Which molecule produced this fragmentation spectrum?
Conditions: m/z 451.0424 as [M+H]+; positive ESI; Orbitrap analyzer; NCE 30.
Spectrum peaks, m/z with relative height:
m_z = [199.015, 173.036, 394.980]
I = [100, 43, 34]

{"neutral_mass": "450.0344", "precursor_ion": "C19H21BrN2O4P+", "fragments": "394.980 C15H13BrN2O4P+", "formula": "C19H20BrN2O4P", "rdbe": "11", "class": "Anilides", "groups": "amide; nitrile; benzene ring; aryl bromide", "smiles": "CCOP(=O)(Cc1ccc(C(=O)Nc2ccc(Br)cc2C#N)cc1)OCC", "name": "Ibrolipim"}
